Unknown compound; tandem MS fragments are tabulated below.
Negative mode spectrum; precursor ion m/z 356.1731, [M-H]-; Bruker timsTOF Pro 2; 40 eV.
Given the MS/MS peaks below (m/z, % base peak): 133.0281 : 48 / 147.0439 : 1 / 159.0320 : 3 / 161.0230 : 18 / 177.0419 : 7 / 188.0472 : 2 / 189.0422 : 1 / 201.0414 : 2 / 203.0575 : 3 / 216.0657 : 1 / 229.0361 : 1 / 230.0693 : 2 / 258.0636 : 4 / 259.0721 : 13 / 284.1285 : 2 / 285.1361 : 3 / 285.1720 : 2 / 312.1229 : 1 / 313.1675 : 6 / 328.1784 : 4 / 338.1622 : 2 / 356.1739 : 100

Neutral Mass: 357.1801
Formula: C18H23N5O3
Rdbe: 10
Smiles: O=C1NCCN(C(=O)c2ccc3[nH]c(=O)[nH]c3n2)C1CC1CCCCC1
